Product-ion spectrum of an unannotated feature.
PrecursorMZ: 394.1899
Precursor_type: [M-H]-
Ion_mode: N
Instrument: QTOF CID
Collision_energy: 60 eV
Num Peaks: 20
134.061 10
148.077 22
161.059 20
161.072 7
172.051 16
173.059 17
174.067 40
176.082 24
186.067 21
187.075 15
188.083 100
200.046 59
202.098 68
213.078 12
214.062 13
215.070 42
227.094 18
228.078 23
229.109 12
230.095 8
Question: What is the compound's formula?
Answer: C21H25N5O3
Question: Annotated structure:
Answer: c1(C(=O)NC)cccc(CNC(=O)CCc2c(C)c3c(C)nn(C)c3[nH]c2=O)c1
